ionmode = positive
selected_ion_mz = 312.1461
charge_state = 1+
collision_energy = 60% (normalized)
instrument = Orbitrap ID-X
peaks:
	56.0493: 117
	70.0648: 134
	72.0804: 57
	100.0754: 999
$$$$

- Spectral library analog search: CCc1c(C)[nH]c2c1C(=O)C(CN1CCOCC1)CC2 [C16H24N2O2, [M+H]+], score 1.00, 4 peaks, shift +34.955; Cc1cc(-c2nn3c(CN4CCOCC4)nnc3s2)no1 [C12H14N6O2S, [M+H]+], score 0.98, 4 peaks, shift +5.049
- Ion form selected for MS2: [M+H]+
- Write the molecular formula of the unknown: C16H17N5O2
- Structure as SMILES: N#Cc1cnn(-c2ccccc2)c1NC(=O)CN1CCOCC1
- Common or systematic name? N-(4-cyano-2-phenylpyrazol-3-yl)-2-morpholin-4-ylacetamide
